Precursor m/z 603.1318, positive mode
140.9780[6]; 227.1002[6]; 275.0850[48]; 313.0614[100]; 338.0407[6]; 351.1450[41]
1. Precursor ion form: [2M+Na]+
2. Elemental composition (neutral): C12H13F3N2OS
3. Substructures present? aniline nitrogen, nitrile, benzene ring, trifluoromethyl
4. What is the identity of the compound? 3-[(1-methanesulfinylpropan-2-yl)amino]-4-(trifluoromethyl)benzonitrile
5. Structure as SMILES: CC(CS(C)=O)Nc1cc(C#N)ccc1C(F)(F)F
6. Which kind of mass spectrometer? Bruker timsTOF Pro 2
7. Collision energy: 40 eV
8. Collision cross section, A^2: 233.1
